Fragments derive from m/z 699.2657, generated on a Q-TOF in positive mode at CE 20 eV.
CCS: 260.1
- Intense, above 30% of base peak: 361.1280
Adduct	[2M+Na]+
Formula	C18H18N4O3
Rdbe	12
